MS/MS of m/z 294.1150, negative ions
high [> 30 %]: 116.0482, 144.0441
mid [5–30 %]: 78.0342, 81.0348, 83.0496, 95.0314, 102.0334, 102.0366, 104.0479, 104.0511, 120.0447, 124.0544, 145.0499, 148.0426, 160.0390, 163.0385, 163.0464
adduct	[M-H]-
neutral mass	295.1220
formula	C15H18FNO4
precursor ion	C15H17FNO4-
smiles	O=C(O)Cc1ccc(NC(=O)COC2CCCC2)cc1F
instrument	Bruker timsTOF Pro 2
collision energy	60 eV
ccs	173.5
